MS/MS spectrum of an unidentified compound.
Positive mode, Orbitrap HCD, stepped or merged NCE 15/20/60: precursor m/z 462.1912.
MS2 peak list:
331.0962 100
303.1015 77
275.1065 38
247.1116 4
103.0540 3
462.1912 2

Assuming [M+H]+, what neutral mass results? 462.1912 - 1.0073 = 461.1839 Da.
The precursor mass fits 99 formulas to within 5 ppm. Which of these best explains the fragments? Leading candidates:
C18H29FN5O6P -0.1 ppm, 98%
C27H27NO6 +0.2 ppm, 100%
C16H31F3N5O3PS +0.4 ppm, 100%
C17H25F2N7O6 +1.1 ppm, 100%
Coverage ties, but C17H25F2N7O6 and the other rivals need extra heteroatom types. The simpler C27H27NO6 is right (+0.2 ppm; RDBE 15).
Explained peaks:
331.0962 C21H15O4+, loss of C6H13NO2
303.1015 C20H15O3+, loss of C7H13NO3
275.1065 C19H15O2+, loss of C8H13NO4
247.1116 C18H15O+, loss of C9H13NO5
Result: EiM07-29288 | C27H27NO6 | Cc1oc2cc3oc(=O)c(CC(=O)NC(CC(C)C)C(=O)O)c(C)c3cc2c1-c1ccccc1
What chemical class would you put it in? Organoheterocyclic compounds / Benzofurans
